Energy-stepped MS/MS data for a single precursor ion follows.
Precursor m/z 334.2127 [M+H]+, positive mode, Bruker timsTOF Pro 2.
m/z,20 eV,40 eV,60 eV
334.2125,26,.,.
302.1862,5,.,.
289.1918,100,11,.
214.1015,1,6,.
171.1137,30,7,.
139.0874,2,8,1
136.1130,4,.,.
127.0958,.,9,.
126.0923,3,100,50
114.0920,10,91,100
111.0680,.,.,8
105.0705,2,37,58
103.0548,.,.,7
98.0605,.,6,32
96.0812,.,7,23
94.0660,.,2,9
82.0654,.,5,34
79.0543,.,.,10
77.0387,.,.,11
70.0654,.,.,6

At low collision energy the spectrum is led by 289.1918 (C17H25N2O2+); at high energy, 114.0920 (C6H12NO+) takes over.
- Suggest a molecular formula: C18H27N3O3
- Structure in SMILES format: COCC1(C(N)=O)CCCN1CC(=O)N(C)Cc1ccccc1C
